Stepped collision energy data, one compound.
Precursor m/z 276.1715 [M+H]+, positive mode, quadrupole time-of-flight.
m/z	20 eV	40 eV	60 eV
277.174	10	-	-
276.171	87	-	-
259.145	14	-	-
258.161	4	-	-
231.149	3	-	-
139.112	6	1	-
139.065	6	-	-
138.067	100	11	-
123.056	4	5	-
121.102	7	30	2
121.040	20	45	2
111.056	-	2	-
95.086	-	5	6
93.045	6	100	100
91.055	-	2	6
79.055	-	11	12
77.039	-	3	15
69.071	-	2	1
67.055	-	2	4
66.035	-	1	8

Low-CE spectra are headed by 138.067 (C6H8N3O+); high-CE spectra are headed by 93.045 (C5H5N2+).
For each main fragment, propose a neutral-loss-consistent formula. 259.145 C15H19N2O2+, 138.067 C6H8N3O+, 121.102 C9H13+, 121.040 C6H5N2O+, 93.045 C5H5N2+, 79.055 C6H7+, 77.039 C6H5+. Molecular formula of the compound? C15H21N3O2. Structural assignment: C(CC(=O)Nc1cccc(C(N)=O)n1)C1CCCCC1.
